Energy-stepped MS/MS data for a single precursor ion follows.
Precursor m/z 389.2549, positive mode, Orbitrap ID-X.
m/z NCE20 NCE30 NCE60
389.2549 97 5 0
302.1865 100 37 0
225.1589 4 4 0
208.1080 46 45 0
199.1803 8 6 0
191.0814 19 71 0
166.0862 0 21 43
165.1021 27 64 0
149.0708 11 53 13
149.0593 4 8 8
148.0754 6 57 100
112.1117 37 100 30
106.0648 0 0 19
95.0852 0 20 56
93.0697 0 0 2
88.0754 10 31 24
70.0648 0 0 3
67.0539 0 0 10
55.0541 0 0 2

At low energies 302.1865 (C17H24N3O2+) dominates the spectrum; 148.0754 (C9H10NO+) does so at high energies.
Which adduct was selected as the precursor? [M+H]+. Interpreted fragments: 302.1865 C17H24N3O2+; 208.1080 C10H14N3O2+; 191.0814 C10H11N2O2+; 166.0862 C9H12NO2+; 165.1021 C9H13N2O+; 149.0708 C8H9N2O+; 148.0754 C9H10NO+; 112.1117 C7H14N+. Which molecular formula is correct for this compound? C21H32N4O3. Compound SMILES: CC(=O)Nc1cccc(CNC(=O)NCC2(N3CCOCC3)CCCCC2)c1.
